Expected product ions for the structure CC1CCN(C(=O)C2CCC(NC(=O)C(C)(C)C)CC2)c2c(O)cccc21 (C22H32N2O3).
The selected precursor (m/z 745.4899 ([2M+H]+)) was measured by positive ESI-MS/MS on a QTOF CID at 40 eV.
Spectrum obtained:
m/z | 164.1073 | 182.1545 | 210.1492 | 272.1649 | 373.2490
I(rel) | 100 | 14 | 14 | 6 | 55
label | C10H14NO+ | C11H20NO+ | C12H20NO2+ | C17H22NO2+ | C22H33N2O3+
CCS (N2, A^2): 284.8
